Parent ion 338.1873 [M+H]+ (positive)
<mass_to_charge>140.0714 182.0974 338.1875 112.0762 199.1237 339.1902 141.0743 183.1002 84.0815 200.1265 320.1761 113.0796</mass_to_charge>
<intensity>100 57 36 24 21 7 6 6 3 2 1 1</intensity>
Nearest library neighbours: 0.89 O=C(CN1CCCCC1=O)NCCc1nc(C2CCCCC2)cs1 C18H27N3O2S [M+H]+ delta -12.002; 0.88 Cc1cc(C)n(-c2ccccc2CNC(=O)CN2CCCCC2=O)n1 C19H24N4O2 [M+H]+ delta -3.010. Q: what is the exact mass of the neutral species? 337.1790. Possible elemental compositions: C17H24FN3O3 (-0.4 ppm), C20H23N3O2 (+3.0 ppm), C15H29FNO4P (-5.3 ppm), C17H27N3O2S (-7.0 ppm), C17H24F5N (-8.5 ppm); 29 CHNOPSFCl formulas within 10 ppm. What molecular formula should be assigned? C20H23N3O2. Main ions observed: 199.1237 C13H15N2+; 182.0974 C13H12N+; 140.0714 C7H10NO2+; 112.0762 C6H10NO+. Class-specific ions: 84.0815 = tetrahydropyridinium (piperidine type). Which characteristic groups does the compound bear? amide; lactam; benzene ring; pyridine. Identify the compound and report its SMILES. Cc1cccc(C(NC(=O)CN2CCCCC2=O)c2ccccn2)c1. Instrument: Bruker timsTOF Pro 2. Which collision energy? 20 eV. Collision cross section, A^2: 181.2.
